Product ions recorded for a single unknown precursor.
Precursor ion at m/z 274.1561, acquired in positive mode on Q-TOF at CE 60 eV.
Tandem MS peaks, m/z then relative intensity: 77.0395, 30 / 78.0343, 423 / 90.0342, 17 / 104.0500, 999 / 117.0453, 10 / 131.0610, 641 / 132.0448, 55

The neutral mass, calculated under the [M+H]+ assumption, is 274.1561 - 1.0073 = 273.1488 Da.
Against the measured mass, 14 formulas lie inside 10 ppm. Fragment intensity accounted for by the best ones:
C8H19N9S +1.5 ppm, 68%
C15H19N3O2 +4.0 ppm, 100%
C10H17F2N7 -9.2 ppm, 70%
C8H16FN9O +9.7 ppm, 68%
Record: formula C15H19N3O2; mass accuracy +4.0 ppm; RDBE 8; chosen by fragment support.
My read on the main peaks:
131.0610 C8H7N2+, loss of C7H13NO2
78.0343 C5H4N+, loss of C10H16N2O2
Proposed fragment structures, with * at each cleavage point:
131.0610 *Cc1cnn2ccccc12
The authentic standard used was 1-(2-methyl-1,4-oxazepan-4-yl)-2-{pyrazolo[1,5-a]pyridin-3-yl}ethan-1-one, C15H19N3O2, SMILES CC1CN(C(=O)Cc2cnn3ccccc23)CCCO1.
